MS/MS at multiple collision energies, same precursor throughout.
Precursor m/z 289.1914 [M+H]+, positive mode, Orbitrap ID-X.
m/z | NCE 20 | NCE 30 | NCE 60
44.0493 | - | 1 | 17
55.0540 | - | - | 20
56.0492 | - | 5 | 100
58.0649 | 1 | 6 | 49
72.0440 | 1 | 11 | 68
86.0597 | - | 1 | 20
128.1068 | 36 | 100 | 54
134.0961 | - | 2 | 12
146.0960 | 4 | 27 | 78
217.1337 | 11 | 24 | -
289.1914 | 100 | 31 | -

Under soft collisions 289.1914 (C17H25N2O2+) leads; under hard collisions 56.0492 (C3H6N+) leads.
Annotate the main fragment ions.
217.1337 C13H17N2O+, 146.0960 C10H12N+, 134.0961 C9H12N+, 128.1068 C7H14NO+, 86.0597 C4H8NO+, 72.0440 C3H6NO+, 58.0649 C3H8N+, 56.0492 C3H6N+
Chemical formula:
C17H24N2O2
Molecular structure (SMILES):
CC1(C)COCCN1CC(=O)Nc1ccc2c(c1)CCC2
